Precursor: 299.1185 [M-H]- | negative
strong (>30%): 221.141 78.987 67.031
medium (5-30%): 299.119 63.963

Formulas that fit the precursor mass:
C10H14F2N8O (-0.3 ppm), C12H20N4O3S (+0.5 ppm), C20H16N2O (-1.6 ppm), C12H20F4N2S (-8.5 ppm), C10H19F3N4OS (+8.7 ppm); 37 CHNOPSFCl formulas within 10 ppm
Determine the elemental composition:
C12H20N4O3S
Can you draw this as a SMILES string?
N1(S(C)(=O)=O)CCCC1C(=O)NC(C)Cn1cccn1
MS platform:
Bruker timsTOF Pro 2
Energy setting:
20/40/60 eV combined
CCS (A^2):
166.1
